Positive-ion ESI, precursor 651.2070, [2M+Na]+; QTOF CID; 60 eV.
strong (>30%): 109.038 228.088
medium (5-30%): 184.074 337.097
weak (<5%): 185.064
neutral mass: 314.1089
formula: C17H18N2O2S
groups: amide; thioether; benzene ring
smiles: CC(NC(=O)C(Sc1ccccc1)c1ccccc1)C(N)=O
